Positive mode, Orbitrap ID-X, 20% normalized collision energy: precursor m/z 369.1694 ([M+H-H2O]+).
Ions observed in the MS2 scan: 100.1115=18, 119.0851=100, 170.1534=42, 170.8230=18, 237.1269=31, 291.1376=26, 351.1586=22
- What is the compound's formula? C22H26O6
- What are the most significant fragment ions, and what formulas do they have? 291.1376 C20H19O2+, 237.1269 C17H17O+, 119.0851 C9H11+
- Losses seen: C5H8O4 (an anhydropentose) to 237.1269
- Candidate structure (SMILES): CCc1ccc(Cc2ccc3c(c2)C2(OC3)OC(CO)C(O)C(O)C2O)cc1
- Common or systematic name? Tofogliflozin
